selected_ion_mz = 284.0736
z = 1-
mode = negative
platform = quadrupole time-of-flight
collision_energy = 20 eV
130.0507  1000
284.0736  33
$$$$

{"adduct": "[M-H]-", "candidate_formulas": "C13H13F2NO4 (-1.4 ppm), C16H15NO2S (-5.2 ppm), C14H9F2N5 (-6.1 ppm), C11H12F5NO2 (+7.2 ppm), C10H21Cl2N3S (-8.6 ppm); 34 CHNOPSFCl formulas within 10 ppm", "formula": "C13H13F2NO4", "smiles": "O=C(O)C1CN(C(=O)Cc2c(F)cccc2F)CCO1", "name": "4-[2-(2,6-difluorophenyl)acetyl]morpholine-2-carboxylic acid"}
